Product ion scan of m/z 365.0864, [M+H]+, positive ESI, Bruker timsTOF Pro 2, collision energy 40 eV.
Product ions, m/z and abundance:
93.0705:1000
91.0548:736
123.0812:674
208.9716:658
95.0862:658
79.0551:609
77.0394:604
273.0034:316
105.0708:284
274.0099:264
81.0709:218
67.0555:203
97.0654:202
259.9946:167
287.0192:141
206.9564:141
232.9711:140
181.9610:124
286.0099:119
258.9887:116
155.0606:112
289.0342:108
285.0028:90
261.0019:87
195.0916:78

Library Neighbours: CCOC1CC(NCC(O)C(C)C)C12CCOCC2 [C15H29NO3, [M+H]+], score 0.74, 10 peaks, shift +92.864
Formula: C17H21BrN2O2
Smiles: CCOC1CC(Nc2ccc(Br)cc2C#N)C12CCOCC2
